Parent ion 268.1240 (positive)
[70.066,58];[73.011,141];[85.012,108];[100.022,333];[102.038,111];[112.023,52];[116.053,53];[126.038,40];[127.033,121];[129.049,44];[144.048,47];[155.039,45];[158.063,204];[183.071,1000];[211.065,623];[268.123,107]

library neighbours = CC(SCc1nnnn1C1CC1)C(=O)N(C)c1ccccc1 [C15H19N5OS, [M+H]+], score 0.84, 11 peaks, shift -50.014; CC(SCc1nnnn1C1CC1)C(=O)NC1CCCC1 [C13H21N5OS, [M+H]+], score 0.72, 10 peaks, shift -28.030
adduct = [M+H]+
formula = C11H17N5OS
fragments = 211.065 C8H11N4OS+, 183.071 C7H11N4S+, 100.022 C4H6NS+
smiles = n1nc(CSC(C)C(=O)NC2CC2)n(C2CC2)n1
instrument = Bruker timsTOF Pro 2
collision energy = stepped 20/40/60 eV
